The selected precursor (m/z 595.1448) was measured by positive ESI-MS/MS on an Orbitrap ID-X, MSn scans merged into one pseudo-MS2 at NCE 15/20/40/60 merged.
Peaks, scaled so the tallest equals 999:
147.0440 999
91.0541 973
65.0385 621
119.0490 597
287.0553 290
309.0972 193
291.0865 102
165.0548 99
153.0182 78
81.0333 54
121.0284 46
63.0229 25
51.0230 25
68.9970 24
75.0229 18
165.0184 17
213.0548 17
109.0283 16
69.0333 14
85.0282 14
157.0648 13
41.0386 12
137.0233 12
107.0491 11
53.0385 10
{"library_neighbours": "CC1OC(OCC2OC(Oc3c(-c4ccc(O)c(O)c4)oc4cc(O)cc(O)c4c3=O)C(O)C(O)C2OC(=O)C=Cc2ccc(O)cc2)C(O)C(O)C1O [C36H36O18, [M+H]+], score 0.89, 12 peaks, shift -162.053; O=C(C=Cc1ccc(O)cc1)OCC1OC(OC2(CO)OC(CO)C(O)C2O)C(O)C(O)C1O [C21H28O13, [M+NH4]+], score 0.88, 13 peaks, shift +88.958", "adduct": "[M+H]+", "neutral_mass": "594.1373", "formula": "C30H26O13", "class": "Phenylpropanoids and polyketides > Flavonoids > Flavonoid glycosides", "np_class": "Shikimates and Phenylpropanoids / Flavonoids / Flavonols", "name": "Tiliroside", "smiles": "c1c(O)cc(O)c2c(=O)c(OC3OC(COC(=O)C=Cc4ccc(O)cc4)C(O)C(O)C3O)c(-c3ccc(O)cc3)oc12", "reported_from": "Quercus ilex, Phlomoides spectabilis, Pteridium aquilinum, Platanus orientalis and others"}
